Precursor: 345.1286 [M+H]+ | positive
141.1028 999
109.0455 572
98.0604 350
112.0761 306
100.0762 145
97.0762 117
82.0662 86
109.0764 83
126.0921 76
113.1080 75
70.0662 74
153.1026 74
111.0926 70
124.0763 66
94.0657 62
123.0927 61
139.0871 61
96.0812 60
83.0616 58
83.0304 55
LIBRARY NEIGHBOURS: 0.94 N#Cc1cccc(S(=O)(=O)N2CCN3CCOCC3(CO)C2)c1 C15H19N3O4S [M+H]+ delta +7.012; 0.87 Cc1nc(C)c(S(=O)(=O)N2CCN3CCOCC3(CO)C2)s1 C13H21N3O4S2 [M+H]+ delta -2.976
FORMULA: C15H21FN2O4S
RDBE: 6
SMILES: Cc1cc(F)ccc1S(=O)(=O)N1CCN2CCOCC2(CO)C1
INSTRUMENT: Bruker timsTOF Pro 2
COLLISION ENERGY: 60 eV
CCS: 173.0
